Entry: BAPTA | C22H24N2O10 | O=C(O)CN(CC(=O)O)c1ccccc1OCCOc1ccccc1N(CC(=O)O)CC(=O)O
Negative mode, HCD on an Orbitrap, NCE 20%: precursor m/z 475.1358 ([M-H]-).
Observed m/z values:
strong (>30%): 475.1334 [C22H23N2O10-]
medium (5-30%): 457.1230 [C22H21N2O9-] 417.1284 [C20H21N2O8-] 206.0452 [C10H8NO4-]
weak (<5%): 117.0556 385.1386 [C20H21N2O6-]
